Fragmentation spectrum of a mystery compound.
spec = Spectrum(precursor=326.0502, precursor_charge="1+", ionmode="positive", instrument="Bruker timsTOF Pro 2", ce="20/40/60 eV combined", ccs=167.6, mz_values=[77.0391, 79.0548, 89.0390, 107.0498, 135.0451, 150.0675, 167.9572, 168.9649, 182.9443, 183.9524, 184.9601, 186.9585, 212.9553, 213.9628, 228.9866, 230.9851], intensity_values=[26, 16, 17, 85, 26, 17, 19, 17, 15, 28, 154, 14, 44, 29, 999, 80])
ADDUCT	[M+H]+
PRECURSOR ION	C13H17BrN3O2+
DIAGNOSTIC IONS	107.0498 = hydroxybenzyl, 77.0391 = phenyl
FORMULA	C13H16BrN3O2
RDBE	7
GROUPS	methoxy; secondary amine; benzene ring; pyrazole; aryl bromide
SMILES	COc1cc(Br)c(CNCc2cc[nH]n2)cc1OC
NAME	[(2-bromo-4,5-dimethoxyphenyl)methyl][(1H-pyrazol-3-yl)methyl]amine
